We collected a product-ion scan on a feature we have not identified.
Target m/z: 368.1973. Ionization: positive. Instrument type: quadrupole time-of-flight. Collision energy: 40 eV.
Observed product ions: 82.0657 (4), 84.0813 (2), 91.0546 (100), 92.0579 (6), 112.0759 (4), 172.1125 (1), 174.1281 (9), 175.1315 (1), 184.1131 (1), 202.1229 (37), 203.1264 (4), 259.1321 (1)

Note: [M+H]+ assumed; M = 368.1973 - 1.0073 = 367.1900 Da.
49 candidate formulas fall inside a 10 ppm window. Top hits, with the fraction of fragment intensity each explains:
C21H25N3O3 +1.2 ppm, 100%
C18H26FN3O4 -1.9 ppm, 100%
C11H23F2N9O3 +2.3 ppm, 100%
Fragment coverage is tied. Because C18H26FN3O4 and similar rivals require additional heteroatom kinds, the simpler C21H25N3O3 is chosen (+1.2 ppm; RDBE 11).
Main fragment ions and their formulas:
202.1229 C13H16NO+, loss of C8H10N2O2
174.1281 C12H16N+, loss of C9H10N2O3
112.0759 C6H10NO+, loss of C15H16N2O2
91.0546 C7H7+, loss of C14H19N3O3; benzyl/tropylium
82.0657 C5H8N+, loss of C16H18N2O3
Parts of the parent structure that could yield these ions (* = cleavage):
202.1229 *C(=O)C1CCN(Cc2ccccc2)CC1
174.1281 *C1CCN(Cc2ccccc2)CC1
112.0759 *C(=O)C1CCN(*)CC1
91.0546 *Cc1ccccc1
Best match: NC(=O)COc1cccc(NC(=O)C2CCN(Cc3ccccc3)CC2)c1 [C21H25N3O3]
